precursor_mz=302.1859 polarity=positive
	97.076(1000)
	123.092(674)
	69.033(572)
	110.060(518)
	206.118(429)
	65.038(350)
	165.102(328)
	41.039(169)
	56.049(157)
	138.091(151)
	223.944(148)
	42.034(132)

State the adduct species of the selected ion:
[M+H]+
Possible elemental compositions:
C17H23N3O2 (-1.3 ppm), C12H23F4N3O (+3.0 ppm), C10H23N9S (-3.6 ppm), C10H20FN9O (+3.8 ppm); 9 CHNOPSFCl formulas within 5 ppm
From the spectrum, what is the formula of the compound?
C17H23N3O2
For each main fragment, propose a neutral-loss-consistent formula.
206.118 C12H16NO2+, 123.092 C7H11N2+, 110.060 C6H8NO+, 97.076 C5H9N2+, 69.033 C4H5O+
Double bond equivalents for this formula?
8
Structure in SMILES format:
CCOc1ccc(NC(=O)CC(C)n2nc(C)cc2C)cc1
Which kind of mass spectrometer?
Orbitrap ID-X, MSn scans merged into one pseudo-MS2
CE:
merged NCE 20/30/40/60
